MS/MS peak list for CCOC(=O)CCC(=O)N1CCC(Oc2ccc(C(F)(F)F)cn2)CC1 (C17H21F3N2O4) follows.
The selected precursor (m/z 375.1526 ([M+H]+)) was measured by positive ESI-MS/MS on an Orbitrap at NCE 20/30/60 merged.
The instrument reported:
> 30 %: 166.086 129.054 101.023
5–30 %: 375.152 329.111 212.128 164.032 138.091 100.039 84.081 84.044 73.028 67.054 55.018
≤ 5 %: 112.039 56.049 55.054
